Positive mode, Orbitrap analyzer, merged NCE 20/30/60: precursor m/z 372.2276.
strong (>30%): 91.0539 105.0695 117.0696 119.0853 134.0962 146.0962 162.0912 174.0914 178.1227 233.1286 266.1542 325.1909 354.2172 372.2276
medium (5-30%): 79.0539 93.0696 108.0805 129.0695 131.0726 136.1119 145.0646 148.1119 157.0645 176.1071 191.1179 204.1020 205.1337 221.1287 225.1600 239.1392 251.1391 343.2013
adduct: [M+H]+
formula: C21H29N3O3
smiles: CC(=O)NCC12CC(C(=O)NCCc3ccccc3)(C1)C1(CCNCC1)O2
